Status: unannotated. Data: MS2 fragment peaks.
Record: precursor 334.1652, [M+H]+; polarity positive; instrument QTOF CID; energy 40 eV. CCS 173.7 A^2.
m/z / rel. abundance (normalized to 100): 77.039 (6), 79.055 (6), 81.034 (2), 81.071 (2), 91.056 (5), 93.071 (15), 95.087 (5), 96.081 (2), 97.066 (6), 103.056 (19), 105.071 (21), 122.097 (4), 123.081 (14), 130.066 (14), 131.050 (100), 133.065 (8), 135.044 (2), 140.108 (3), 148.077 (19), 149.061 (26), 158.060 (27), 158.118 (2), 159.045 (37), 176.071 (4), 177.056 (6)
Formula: C18H23NO5
Groups: carboxylic acid, amide, alcohol, benzene ring
Smiles: O=C(CCc1ccccc1C(=O)O)NC1CC(O)C12CCOCC2
